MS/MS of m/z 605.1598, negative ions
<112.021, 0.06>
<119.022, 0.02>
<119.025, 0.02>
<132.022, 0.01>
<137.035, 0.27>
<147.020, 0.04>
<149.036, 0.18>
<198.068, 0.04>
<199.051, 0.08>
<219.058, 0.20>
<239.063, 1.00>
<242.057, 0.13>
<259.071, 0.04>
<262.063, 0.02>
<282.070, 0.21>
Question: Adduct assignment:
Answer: [2M-H]-
Question: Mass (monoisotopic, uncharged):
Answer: 303.0831
Question: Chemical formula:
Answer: C12H12F3N3O3
Question: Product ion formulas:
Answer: 239.063 C11H9F2N2O2-; 219.058 C11H8FN2O2-; 137.035 C6H5N2O2-
Question: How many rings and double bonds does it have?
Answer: 7
Question: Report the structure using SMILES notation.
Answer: C(N)(=O)C1CN(C(=O)c2cncc(O)c2)CC1C(F)(F)F
Question: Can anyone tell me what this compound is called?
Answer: (3S,4S)-1-(5-hydroxypyridine-3-carbonyl)-4-(trifluoromethyl)pyrrolidine-3-carboxamide
Question: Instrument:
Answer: Bruker timsTOF Pro 2
Question: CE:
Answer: 60 eV
Question: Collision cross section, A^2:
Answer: 225.6
